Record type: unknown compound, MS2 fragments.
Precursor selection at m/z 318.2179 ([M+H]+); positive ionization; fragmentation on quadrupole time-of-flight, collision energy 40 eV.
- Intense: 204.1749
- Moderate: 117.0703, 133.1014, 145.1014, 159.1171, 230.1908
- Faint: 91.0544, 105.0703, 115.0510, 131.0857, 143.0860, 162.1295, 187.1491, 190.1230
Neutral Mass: 317.2103
Precursor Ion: C18H28N3O2+
Fragments: 230.1908 C16H24N+; 204.1749 C14H22N+; 187.1491 C14H19+; 159.1171 C12H15+; 145.1014 C11H13+; 133.1014 C10H13+; 117.0703 C9H9+; 105.0703 C8H9+
Formula: C18H27N3O2
Rdbe: 7
Smiles: CC(NC(N)=O)C(=O)N1CCC(Cc2ccc(C(C)C)cc2)C1
